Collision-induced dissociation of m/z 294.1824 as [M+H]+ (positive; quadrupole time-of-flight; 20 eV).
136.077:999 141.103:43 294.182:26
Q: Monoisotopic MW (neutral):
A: 293.1739
Q: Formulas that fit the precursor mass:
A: C12H24FN3O4 (+0.1 ppm), C14H28ClNO3 (-2.2 ppm), C15H23N3O3 (+4.0 ppm), C15H23F4N (-5.2 ppm), C10H24ClN7O (+6.9 ppm); 14 CHNOPSFCl formulas within 10 ppm
Q: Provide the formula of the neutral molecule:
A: C15H23N3O3
Q: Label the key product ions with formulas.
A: 141.103 C7H13N2O+, 136.077 C8H10NO+
Q: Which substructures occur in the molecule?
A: amide; alcohol; piperidine
Q: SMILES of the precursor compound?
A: CCc1c(C(=O)N2CCCC(O)(CC(N)=O)C2)ccn1C
Q: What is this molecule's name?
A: 2-[1-(2-ethyl-1-methyl-1H-pyrrole-3-carbonyl)-3-hydroxypiperidin-3-yl]acetamide
